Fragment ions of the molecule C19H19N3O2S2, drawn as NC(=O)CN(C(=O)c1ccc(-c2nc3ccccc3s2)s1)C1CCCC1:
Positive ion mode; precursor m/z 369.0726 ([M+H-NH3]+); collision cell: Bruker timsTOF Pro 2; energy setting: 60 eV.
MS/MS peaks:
mz | 172.022 | 215.994 | 217.990 | 243.989 | 245.985
Int. | 31 | 100 | 10 | 20 | 3
CCS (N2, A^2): 188.1
